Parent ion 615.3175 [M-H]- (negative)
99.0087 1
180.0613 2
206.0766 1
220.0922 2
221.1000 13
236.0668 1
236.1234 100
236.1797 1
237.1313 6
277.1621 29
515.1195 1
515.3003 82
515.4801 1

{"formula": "C35H52O5S2", "fragments": "277.1621 C17H25OS-, 237.1313 C14H21OS-, 236.1234 C14H20OS-, 221.1000 C13H17OS-", "name": "Succinobucol", "smiles": "CC(C)(Sc1cc(C(C)(C)C)c(O)c(C(C)(C)C)c1)Sc1cc(C(C)(C)C)c(OC(=O)CCC(=O)O)c(C(C)(C)C)c1", "instrument": "Orbitrap ID-X, MSn scans merged into one pseudo-MS2", "collision_energy": "merged NCE 15/20/40/60"}
